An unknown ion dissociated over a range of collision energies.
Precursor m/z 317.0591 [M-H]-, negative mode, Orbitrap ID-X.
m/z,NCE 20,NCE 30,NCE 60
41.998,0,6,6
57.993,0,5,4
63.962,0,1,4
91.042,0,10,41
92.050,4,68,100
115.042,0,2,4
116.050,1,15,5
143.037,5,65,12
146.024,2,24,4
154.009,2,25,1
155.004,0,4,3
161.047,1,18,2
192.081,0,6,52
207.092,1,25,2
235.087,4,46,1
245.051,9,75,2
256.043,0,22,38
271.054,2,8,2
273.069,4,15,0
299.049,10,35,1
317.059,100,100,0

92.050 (C6H6N-) becomes the base peak at high energy, while 317.059 (C15H13N2O4S-) holds that role at low energy.
Which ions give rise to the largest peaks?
299.049 C15H11N2O3S-; 273.069 C14H13N2O2S-; 256.043 C14H10NO2S-; 161.047 C9H7NO2-; 116.050 C8H6N-; 92.050 C6H6N-; 91.042 C6H5N-
What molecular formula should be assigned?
C15H14N2O4S
Into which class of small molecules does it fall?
Phenylpropanoids and polyketides / Cinnamic acids and derivatives
Structure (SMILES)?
O=C(C=Cc1cccc(S(=O)(=O)Nc2ccccc2)c1)NO
Substance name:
Belinostat
